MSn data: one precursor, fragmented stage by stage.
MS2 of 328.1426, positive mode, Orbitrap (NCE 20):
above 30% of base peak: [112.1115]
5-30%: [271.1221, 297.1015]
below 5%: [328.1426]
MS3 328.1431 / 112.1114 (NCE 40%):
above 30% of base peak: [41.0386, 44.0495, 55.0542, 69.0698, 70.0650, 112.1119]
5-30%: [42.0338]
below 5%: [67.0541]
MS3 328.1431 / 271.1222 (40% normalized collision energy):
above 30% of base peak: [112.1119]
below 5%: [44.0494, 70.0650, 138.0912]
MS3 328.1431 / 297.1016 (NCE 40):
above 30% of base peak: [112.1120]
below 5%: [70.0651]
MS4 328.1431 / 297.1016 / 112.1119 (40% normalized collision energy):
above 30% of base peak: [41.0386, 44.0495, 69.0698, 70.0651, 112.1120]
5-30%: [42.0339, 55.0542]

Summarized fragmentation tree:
C13H22N5O3S+, minus C6H8N4O3S gives C7H14N+
C13H22N5O3S+, minus C2H3NO gives C11H19N4O2S+
C13H22N5O3S+, minus CH5N gives C12H17N4O3S+, minus C5H3N3O3S gives C7H14N+
What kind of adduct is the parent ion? [M+H]+. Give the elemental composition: C13H21N5O3S. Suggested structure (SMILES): CNC(=O)NC(=O)CSc1nnc(CN2CCC(C)CC2)o1. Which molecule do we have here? N-methyl-N'-[({5-[(4-methyl-1-piperidinyl)methyl]-1,3,4-oxadiazol-2-yl}sulfanyl)acetyl]urea.
